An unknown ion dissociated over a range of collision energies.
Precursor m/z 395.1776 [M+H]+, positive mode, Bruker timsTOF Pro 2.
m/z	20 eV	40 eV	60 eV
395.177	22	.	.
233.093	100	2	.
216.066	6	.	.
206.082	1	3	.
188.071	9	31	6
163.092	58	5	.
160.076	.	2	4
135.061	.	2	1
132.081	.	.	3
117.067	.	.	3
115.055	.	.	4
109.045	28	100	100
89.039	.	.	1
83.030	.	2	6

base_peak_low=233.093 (C12H13N2O3+); base_peak_high=109.045 (C7H6F+)
Question: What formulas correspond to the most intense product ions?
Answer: 233.093 C12H13N2O3+; 188.071 C11H10NO2+; 163.092 C11H12F+; 109.045 C7H6F+
Question: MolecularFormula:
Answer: C23H23FN2O3
Question: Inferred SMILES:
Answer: COc1cccc2c(=O)c(C)c(C(=O)NC(c3ccc(F)cc3)C3CCC3)[nH]c12
Question: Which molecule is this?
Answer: N-[cyclobutyl(4-fluorophenyl)methyl]-8-methoxy-3-methyl-4-oxo-1,4-dihydroquinoline-2-carboxamide
